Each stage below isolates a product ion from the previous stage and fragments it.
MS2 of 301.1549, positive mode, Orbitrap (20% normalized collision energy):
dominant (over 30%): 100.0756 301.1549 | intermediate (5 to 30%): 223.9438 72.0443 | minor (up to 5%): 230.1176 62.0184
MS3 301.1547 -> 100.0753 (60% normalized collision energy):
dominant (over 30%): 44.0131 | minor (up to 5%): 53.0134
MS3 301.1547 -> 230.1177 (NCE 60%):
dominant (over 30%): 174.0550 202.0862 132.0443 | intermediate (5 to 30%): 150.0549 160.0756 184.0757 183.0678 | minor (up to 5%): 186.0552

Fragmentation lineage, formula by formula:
C17H21N2O3+ -(C12H11NO2)-> C5H10NO+
1. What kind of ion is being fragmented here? [M+H]+
2. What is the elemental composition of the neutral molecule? C17H20N2O3
3. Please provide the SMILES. CCN(CC)C(=O)Oc1cc(=O)n2c3c(cccc13)CCC2
